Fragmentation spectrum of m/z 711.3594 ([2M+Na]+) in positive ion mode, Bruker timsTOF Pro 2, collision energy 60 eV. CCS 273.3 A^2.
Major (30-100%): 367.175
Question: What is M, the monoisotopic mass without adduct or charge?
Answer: 344.1848
Question: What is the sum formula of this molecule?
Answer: C18H24N4O3
Question: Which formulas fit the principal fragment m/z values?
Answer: 367.175 C18H24N4NaO3+
